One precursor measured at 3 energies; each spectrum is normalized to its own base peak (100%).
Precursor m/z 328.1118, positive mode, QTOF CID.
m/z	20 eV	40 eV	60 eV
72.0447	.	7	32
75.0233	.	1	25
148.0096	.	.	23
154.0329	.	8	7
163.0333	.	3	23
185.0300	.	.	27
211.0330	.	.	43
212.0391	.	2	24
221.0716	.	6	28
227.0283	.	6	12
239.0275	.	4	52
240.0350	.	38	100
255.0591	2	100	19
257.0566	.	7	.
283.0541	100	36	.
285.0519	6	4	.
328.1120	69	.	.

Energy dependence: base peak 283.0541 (C15H11N2O2S+) at low CE -> 240.0350 (C13H8N2OS+) at high CE.
Note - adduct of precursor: [M+H]+
Assign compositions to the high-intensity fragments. 283.0541 C15H11N2O2S+, 255.0591 C14H11N2OS+, 240.0350 C13H8N2OS+, 239.0275 C13H7N2OS+, 227.0283 C12H7N2OS+, 212.0391 C12H8N2S+, 211.0330 C12H7N2S+, 163.0333 C8H7N2S+
Predicted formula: C17H17N3O2S
Elucidated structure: CCc1cc2c(Oc3cccc(C(=O)N(C)C)c3)ncnc2s1
